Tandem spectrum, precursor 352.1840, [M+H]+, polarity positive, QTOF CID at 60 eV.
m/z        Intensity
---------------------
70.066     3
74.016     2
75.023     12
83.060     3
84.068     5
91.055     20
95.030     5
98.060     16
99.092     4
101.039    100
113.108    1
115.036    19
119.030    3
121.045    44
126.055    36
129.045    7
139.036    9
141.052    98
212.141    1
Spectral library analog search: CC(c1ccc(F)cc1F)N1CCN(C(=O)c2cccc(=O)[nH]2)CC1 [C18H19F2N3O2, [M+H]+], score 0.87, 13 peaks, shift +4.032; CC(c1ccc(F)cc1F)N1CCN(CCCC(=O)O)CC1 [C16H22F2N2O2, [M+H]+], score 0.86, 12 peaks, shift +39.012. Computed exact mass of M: 351.1758. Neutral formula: C18H23F2N3O2. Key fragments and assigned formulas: 141.052 C8H7F2+; 126.055 C6H8NO2+; 121.045 C8H6F+; 101.039 C8H5+; 91.055 C7H7+. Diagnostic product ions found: 91.055 = benzyl/tropylium. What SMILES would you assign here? CC(c1ccc(F)c(F)c1)N1CCN(CCN2C(=O)CCC2=O)CC1. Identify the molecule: 1-(2-{4-[1-(3,4-difluorophenyl)ethyl]piperazin-1-yl}ethyl)pyrrolidine-2,5-dione.
